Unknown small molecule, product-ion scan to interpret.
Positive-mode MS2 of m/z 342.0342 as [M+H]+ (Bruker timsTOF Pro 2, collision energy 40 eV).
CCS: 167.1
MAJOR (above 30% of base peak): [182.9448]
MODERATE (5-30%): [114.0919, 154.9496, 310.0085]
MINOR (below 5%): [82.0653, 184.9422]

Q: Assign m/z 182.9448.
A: C7H4BrO+
Q: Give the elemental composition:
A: C14H16BrNO4
Q: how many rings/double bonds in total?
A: 7
Q: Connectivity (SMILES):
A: COCC1(C(=O)O)CCCN1C(=O)c1cccc(Br)c1
Q: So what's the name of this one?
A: 1-(3-bromobenzoyl)-2-(methoxymethyl)pyrrolidine-2-carboxylic acid
